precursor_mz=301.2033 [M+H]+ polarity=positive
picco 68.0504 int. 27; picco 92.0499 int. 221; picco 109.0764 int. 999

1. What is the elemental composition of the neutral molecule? C17H24N4O
2. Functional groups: amide; pyridine; pyrazole
3. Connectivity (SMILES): CC(C)Cn1nc(C)c(CC(=O)NCc2ccccn2)c1C
4. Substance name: 2-[3,5-dimethyl-1-(2-methylpropyl)-1H-pyrazol-4-yl]-N-[(pyridin-2-yl)methyl]acetamide
5. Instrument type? Bruker timsTOF Pro 2
6. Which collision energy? 60 eV
7. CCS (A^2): 179.7
